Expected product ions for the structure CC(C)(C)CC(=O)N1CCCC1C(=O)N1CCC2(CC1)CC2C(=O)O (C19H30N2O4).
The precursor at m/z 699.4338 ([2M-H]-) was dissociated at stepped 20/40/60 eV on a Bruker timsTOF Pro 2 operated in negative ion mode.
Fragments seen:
mz,intensity,formula
194.119,2,C11H16NO2-
207.150,4,C12H19N2O-
251.140,12,C13H19N2O3-
349.213,100,C19H29N2O4-
CCS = 268.5
